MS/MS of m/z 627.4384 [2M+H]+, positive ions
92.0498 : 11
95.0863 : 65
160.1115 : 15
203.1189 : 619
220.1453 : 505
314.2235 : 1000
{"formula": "C19H27N3O", "smiles": "C(=O)(NC1CCCC12CC2)N1CCC(Cc2cccnc2)CC1", "name": "4-[(pyridin-3-yl)methyl]-N-{spiro[2.4]heptan-4-yl}piperidine-1-carboxamide", "instrument": "Bruker timsTOF Pro 2", "collision_energy": "20/40/60 eV combined", "ccs": "254.4"}
